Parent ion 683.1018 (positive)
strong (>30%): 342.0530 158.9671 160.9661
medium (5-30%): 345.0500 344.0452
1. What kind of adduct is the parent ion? [2M+H]+
2. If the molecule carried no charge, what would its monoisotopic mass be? 341.0464
3. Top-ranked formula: C13H15ClF3NO2S
4. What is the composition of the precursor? C26H31Cl2F6N2O4S2+
5. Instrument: Bruker timsTOF Pro 2
6. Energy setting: 60 eV
7. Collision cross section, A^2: 228.7
